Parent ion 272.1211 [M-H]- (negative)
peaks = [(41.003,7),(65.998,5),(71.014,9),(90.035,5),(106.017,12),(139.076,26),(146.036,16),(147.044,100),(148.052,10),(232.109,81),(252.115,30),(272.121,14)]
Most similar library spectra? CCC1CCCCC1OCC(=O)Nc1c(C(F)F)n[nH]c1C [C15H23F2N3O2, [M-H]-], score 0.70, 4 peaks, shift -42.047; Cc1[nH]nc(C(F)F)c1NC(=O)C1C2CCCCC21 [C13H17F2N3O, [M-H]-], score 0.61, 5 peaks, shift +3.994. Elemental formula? C12H17F2N3O2. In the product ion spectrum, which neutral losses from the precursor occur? FH (hydrogen fluoride) to 252.115. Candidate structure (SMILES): Cc1[nH]nc(C(F)F)c1NC(=O)CC1CCOCC1. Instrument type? Orbitrap ID-X, MSn scans merged into one pseudo-MS2. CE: stepped or merged NCE 15/20/40/60.
